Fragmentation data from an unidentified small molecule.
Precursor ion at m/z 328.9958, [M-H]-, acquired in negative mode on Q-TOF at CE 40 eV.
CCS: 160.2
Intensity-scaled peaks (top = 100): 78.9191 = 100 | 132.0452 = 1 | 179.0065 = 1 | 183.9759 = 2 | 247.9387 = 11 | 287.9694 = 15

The [M-H]- assignment implies a neutral mass of 328.9958 + 1.0073 = 330.0031 Da.
Elemental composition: C12H15BrN2O2S, -2.1 ppm, RDBE 6.
Peak-by-peak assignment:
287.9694 C10H11BrNO2S-, loss of C2H3N
247.9387 C7H7BrNO2S-, loss of C5H7N
78.9191 Br-, loss of C12H14N2O2S; bromide
Fragment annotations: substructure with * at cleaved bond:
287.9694 *C(CC)NS(=O)(=O)c1cccc(C)c1Br
247.9387 *NS(=O)(=O)c1cccc(C)c1Br
The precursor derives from 2-bromo-N-(1-cyanobutan-2-yl)-3-methylbenzene-1-sulfonamide (C12H15BrN2O2S), SMILES CCC(CC#N)NS(=O)(=O)c1cccc(C)c1Br.
